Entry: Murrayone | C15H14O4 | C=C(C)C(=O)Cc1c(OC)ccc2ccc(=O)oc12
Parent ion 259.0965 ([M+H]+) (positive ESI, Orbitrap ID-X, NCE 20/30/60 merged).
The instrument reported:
strong (>30%): 131.049 [C9H7O+] 189.054 [C11H9O3+]
medium (5-30%): 103.054 [C8H7+] 198.067 [C13H10O2+] 231.101 [C14H15O3+] 241.086 [C15H13O3+] 259.096 [C15H15O4+]
weak (<5%): 95.049 159.044 [C10H7O2+] 197.059 [C13H9O2+] 203.070 [C12H11O3+] 226.062 [C14H10O3+]
